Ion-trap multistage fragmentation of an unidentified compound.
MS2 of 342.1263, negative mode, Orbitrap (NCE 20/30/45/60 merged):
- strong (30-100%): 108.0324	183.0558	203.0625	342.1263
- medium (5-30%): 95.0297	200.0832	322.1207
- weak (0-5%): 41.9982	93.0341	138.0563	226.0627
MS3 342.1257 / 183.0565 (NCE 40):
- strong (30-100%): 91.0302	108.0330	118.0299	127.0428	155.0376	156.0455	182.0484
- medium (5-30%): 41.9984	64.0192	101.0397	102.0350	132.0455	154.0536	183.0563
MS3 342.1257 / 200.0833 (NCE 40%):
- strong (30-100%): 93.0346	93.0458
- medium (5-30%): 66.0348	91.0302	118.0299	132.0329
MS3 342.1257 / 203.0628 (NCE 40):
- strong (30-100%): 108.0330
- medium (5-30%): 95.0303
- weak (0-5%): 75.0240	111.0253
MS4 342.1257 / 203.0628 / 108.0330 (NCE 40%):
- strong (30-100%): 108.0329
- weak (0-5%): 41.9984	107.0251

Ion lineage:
C18H17FN3O3-, minus C7H10FNO2 gives C11H7N2O-
C18H17FN3O3-, minus C7H7FO2 gives C11H10N3O-
C18H17FN3O3-, minus C7H9NO2 gives C11H8FN2O-, minus C6H4F gives C5H4N2O-
ADDUCT	[M-H]-
FORMULA	C18H18FN3O3
SMILES	O=C(CC1CCCC(=O)N1)Nc1ccc(Oc2ccccc2F)nc1
